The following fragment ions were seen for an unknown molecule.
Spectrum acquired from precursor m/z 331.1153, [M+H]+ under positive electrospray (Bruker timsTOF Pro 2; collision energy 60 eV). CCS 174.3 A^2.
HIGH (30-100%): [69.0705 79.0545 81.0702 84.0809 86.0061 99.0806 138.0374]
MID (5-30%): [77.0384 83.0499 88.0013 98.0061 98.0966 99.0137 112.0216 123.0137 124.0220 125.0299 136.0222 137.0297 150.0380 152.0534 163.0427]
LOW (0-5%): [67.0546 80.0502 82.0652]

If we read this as [M+H]+, the neutral should be 331.1153 - 1.0073 = 330.1080 Da.
72 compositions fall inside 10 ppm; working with C14H22N2O3S2 (+2.5 ppm; RDBE 5).
Which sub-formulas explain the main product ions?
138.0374 C7H8NS+, loss of C7H15NO3S
99.0806 C6H11O+, loss of C8H12N2O2S2
86.0061 C3H4NS+, loss of C11H19NO3S
81.0702 C6H9+, loss of C8H14N2O3S2
79.0545 C6H7+, loss of C8H16N2O3S2
Interpreted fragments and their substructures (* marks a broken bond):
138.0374 *CCCC(*)c1nccs1
99.0806 *CC1CCOCC1
86.0061 *c1nccs1
What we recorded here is 1-[(oxan-4-yl)methanesulfonyl]-2-(1,3-thiazol-2-yl)piperidine, with formula C14H22N2O3S2 and SMILES C1COCCC1CS(=O)(=O)N1CCCCC1c1nccs1.
